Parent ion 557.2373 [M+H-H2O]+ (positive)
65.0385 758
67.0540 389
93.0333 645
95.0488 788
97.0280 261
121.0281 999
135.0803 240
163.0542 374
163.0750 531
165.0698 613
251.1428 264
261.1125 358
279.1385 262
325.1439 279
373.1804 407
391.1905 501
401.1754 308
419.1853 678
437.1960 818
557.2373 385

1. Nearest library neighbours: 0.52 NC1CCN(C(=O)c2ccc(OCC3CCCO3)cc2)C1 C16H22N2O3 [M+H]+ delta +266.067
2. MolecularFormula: C30H38O11
3. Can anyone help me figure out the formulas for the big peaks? 437.1960 C26H29O6+, 419.1853 C26H27O5+, 121.0281 C7H5O2+, 95.0488 C6H7O+, 65.0385 C5H5+
4. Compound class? Lipids and lipid-like molecules > Prenol lipids
5. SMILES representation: CC(=O)OC1CC(O)C23COC(O)C1(C)C2CC(O)C1(C)C2C(=O)CC(c4ccoc4)C2(C)C(OC(C)=O)C(=O)C13
6. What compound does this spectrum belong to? Isochuanliansu
7. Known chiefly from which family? Meliaceae
8. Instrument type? Orbitrap ID-X, MSn scans merged into one pseudo-MS2
9. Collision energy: merged NCE 20/30/40/60
